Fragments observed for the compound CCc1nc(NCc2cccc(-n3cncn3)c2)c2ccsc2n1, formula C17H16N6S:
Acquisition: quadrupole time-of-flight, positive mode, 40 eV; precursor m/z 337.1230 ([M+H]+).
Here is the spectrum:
77.0385	3	C6H5+
89.0387	3	C7H5+
104.0498	6	C7H6N+
131.0607	11
158.0717	100	C9H8N3+
178.0439	3	C8H8N3S+
310.1127	6
337.1230	4	C17H17N6S+
Collision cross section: 184.1
